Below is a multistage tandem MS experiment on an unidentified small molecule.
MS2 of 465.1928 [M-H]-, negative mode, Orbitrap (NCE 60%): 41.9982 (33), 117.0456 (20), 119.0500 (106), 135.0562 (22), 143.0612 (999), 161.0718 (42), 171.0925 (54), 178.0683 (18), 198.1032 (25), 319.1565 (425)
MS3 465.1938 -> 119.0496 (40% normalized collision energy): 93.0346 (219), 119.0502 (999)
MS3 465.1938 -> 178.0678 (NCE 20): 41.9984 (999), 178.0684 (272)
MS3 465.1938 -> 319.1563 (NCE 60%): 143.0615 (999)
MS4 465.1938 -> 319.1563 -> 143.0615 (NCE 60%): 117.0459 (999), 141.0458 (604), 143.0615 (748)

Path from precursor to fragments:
C28H25N4O3- -(C20H18N4O2)-> C8H7O-
C28H25N4O3- -(C9H6O2)-> C19H19N4O- -(C10H12N2O)-> C9H7N2-
{"formula": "C28H26N4O3", "smiles": "O=C(Nc1cccc(C(=O)N2CCC(c3c[nH]c4ncccc34)CC2)c1)C1Cc2ccccc2O1"}
